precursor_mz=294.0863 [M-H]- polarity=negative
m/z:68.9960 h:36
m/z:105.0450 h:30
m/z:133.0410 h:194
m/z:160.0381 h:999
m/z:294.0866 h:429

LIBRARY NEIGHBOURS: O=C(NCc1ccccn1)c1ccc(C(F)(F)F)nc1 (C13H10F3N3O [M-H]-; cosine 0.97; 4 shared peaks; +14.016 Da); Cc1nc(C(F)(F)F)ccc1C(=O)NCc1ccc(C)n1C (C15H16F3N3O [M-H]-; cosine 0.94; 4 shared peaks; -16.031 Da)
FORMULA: C14H12F3N3O
FRAGMENTS: 160.0381 C7H5F3N-, 133.0410 C7H5N2O-, 68.9960 CF3-
SMILES: O=C(NCc1ccccn1)c1ccc(C(F)(F)F)nc1C
NAME: 2-methyl-N-[(pyridin-2-yl)methyl]-6-(trifluoromethyl)pyridine-3-carboxamide
INSTRUMENT: Bruker timsTOF Pro 2
COLLISION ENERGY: stepped 20/40/60 eV
CCS: 165.7
